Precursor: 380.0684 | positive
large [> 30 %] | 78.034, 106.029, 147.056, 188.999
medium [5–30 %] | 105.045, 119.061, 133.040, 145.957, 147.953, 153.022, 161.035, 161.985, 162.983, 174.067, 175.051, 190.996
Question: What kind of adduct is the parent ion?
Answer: [M+H]+
Question: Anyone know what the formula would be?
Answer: C16H15Cl2N5O2
Question: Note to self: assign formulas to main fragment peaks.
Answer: 188.999 C7H7Cl2N2+, 175.051 C9H7N2O2+, 153.022 C7H6ClN2+, 147.056 C8H7N2O+, 78.034 C5H4N+
Question: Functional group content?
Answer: amide; pyridine; aryl chloride
Question: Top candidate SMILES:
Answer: Cc1cc(C(=O)NCCNc2ncc(Cl)cc2Cl)c2c(C)noc2n1
Question: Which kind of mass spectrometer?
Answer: Bruker timsTOF Pro 2
Question: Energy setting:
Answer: 60 eV
Question: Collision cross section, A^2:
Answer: 190.1
